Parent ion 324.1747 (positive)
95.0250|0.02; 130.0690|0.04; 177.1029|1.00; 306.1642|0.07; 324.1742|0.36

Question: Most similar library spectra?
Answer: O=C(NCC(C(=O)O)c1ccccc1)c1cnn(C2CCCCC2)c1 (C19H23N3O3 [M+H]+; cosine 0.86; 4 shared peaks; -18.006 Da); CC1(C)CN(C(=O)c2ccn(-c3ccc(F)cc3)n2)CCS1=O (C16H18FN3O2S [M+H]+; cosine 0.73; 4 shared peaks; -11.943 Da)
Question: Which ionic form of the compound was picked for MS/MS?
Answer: [M+H]+
Question: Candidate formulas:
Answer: C9H25N9S2 (0.0 ppm), C16H25N3O2S (+2.1 ppm), C15H30ClNO2S (-3.6 ppm), C13H27Cl2N5 (+9.5 ppm); 28 CHNOPSFCl formulas within 10 ppm
Question: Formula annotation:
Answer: C16H25N3O2S
Question: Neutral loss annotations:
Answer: H2O (water) to 306.1642
Question: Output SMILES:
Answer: CC1CN(C(=O)c2cnn(CC3CCCC3)c2)CCS(=O)C1
Question: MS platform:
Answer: Bruker timsTOF Pro 2
Question: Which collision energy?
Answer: 20 eV
Question: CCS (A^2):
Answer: 179.4
